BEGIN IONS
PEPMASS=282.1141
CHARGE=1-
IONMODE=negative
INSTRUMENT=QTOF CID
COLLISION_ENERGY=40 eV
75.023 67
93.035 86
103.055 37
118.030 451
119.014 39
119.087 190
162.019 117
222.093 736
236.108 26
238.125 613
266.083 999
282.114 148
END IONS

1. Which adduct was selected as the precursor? [M-H]-
2. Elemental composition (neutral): C17H17NO3
3. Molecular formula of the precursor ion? C17H16NO3-
4. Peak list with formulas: 266.083 C16H12NO3-; 238.125 C16H16NO-; 222.093 C15H12NO-
5. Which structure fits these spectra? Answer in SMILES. CC(C)c1ccc(C(=O)Nc2ccc(C(=O)O)cc2)cc1
